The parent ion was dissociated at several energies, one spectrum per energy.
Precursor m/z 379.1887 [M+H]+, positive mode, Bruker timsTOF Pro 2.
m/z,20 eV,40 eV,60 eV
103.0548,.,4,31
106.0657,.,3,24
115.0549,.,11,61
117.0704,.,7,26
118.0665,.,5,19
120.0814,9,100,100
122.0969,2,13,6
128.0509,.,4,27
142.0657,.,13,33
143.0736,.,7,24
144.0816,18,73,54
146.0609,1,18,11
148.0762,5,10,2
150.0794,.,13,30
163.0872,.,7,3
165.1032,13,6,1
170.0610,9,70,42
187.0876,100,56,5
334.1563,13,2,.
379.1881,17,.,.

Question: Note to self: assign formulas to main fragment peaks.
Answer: 165.1032 C9H13N2O+, 146.0609 C9H8NO+, 128.0509 C9H6N+, 122.0969 C8H12N+, 120.0814 C8H10N+, 118.0665 C8H8N+, 106.0657 C7H8N+, 103.0548 C8H7+
Question: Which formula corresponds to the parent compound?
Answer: C20H22N6O2
Question: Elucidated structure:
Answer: CC(NC(=O)c1cccc(N(C)C)c1)c1ccc(-n2cc(C(N)=O)nn2)cc1
